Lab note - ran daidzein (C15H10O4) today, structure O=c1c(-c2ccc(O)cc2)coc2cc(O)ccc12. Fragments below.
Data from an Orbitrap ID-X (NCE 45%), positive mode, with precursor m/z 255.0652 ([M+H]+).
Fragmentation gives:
{"mz": [255.0658, 199.0758, 137.0234, 227.0709, 181.0652, 237.0552, 91.0541, 153.0699, 171.0808, 157.0649, 145.0286, 119.0491, 129.0699, 149.0234, 133.0284, 143.0856],
 "intensity": [999, 992, 603, 408, 367, 206, 190, 171, 133, 128, 103, 85, 80, 59, 58, 58]}
